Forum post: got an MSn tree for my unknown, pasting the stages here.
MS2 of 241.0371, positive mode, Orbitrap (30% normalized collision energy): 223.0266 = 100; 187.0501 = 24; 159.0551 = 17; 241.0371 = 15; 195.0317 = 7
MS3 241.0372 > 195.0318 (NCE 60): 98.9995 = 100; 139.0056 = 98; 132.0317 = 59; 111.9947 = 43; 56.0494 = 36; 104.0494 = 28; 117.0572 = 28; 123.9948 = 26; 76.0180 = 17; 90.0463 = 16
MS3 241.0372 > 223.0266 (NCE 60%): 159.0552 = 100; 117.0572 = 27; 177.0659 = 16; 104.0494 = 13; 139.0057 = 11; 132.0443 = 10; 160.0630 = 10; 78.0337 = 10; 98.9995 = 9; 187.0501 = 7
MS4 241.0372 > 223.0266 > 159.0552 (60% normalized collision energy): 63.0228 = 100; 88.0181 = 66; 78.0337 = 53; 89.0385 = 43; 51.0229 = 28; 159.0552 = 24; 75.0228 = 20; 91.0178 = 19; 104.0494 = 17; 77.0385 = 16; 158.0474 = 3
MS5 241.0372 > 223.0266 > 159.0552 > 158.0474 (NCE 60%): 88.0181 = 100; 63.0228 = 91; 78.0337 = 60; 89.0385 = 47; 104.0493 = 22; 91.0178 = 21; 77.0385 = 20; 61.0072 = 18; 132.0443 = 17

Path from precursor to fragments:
C10H10ClN2O3+ -(CH2O2)-> C9H8ClN2O+
C10H10ClN2O3+ -(H2O)-> C10H8ClN2O2+ -(CHClO)-> C9H7N2O+ -(H)-> C9H6N2O+
1. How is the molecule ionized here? [M+H]+
2. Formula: C10H9ClN2O3
3. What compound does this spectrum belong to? 4-chloro-3-(2-oxoimidazolidin-1-yl)benzoic acid
4. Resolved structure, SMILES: O=C(O)c1ccc(Cl)c(N2CCNC2=O)c1
